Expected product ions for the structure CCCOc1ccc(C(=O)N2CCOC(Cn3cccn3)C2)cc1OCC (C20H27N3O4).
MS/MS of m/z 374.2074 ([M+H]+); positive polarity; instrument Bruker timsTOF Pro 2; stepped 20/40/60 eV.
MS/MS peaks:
| m/z | rel. int. |
|---|---|
| 81.035 | 30 |
| 109.029 | 117 |
| 137.025 | 471 |
| 165.056 | 626 |
| 207.103 | 999 |
| 374.208 | 128 |
CCS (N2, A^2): 196.5
